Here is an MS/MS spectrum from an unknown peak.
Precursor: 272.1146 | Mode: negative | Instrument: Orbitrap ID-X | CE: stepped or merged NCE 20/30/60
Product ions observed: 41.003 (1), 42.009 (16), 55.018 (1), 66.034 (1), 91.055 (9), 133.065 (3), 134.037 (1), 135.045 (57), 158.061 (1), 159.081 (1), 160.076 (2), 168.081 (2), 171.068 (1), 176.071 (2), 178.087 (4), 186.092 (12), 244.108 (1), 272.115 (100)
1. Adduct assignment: [M-H]-
2. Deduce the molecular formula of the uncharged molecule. C13H15N5O2
3. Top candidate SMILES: Cc1ccc(C(=O)N2CCOC(c3nn[nH]n3)C2)cc1
